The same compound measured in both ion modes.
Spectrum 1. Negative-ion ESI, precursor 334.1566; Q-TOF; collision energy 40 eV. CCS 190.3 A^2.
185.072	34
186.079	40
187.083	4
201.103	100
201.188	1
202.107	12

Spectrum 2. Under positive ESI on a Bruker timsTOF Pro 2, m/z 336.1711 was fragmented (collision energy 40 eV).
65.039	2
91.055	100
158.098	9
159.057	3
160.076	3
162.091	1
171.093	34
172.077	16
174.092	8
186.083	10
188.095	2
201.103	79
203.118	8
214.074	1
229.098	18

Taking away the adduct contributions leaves 335.1639 from 334.1566 as [M-H]-; 335.1638 from 336.1711 as [M+H]+.
- Formula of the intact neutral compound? C20H21N3O2
- Assign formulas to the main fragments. from the [M+H]+ precursor, 229.098 C13H13N2O2+, 201.103 C12H13N2O+, 172.077 C11H10NO+, 171.093 C11H11N2+, 91.055 C7H7+
- Canonical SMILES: CC(C)c1ccc2nc(CC(=O)NCc3ccccc3)[nH]c(=O)c2c1
